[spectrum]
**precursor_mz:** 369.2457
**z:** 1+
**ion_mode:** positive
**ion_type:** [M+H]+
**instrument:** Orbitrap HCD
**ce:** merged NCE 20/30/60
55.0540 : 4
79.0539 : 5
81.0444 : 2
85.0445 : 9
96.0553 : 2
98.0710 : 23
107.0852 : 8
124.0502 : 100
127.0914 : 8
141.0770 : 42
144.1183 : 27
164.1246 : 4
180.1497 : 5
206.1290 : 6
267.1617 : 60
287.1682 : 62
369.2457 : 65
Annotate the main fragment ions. 287.1682 C13H21F2N4O+; 267.1617 C13H20FN4O+; 144.1183 C8H15FN+; 141.0770 C5H9N4O+; 127.0914 C8H12F+; 124.0502 C5H6N3O+; 98.0710 C4H8N3+; 85.0445 C5H6F+. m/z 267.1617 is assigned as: C13H20FN4O+. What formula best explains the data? C19H30F2N4O. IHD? 6. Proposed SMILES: Cc1cn(C2CCCCC2)nc1NC(=O)NC(C)C1CCC(F)(F)CC1.
